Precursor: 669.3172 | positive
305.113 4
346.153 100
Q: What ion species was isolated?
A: [2M+Na]+
Q: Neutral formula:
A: C19H21N3O2
Q: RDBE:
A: 11
Q: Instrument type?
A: Bruker timsTOF Pro 2
Q: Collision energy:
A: 60 eV
Q: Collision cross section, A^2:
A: 252.9
